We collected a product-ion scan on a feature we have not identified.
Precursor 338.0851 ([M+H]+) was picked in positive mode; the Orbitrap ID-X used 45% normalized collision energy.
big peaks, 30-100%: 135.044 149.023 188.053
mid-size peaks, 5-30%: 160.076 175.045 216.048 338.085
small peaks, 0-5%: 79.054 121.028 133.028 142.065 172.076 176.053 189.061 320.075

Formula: C19H15NO3S
Smiles: Cc1cc(SCC(=O)c2ccc3c(c2)OCO3)nc2ccccc12
